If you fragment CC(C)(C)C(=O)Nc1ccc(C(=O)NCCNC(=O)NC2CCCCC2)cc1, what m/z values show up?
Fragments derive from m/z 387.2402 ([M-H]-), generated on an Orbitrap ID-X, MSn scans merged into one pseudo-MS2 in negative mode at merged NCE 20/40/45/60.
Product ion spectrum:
[387.2397,13] | [262.1558,79] | [245.1295,55] |
[215.1187,39] | [201.1032,18] | [176.1079,100] |
[175.1002,3] | [92.0506,6] | [41.9983,9]
